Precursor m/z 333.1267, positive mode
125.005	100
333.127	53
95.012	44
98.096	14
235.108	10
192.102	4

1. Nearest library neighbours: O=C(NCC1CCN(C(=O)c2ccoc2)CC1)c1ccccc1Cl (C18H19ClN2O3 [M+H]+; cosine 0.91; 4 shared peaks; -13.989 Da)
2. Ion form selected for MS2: [M+H]+
3. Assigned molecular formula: C17H20N2O3S
4. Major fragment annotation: 235.108 C12H15N2O3+, 192.102 C11H14NO2+, 125.005 C6H5OS+, 98.096 C6H12N+, 95.012 C5H3O2+
5. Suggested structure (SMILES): Cc1csc(C(=O)NCC2CCN(C(=O)c3ccoc3)CC2)c1
6. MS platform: Orbitrap ID-X
7. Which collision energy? stepped or merged NCE 20/30/60
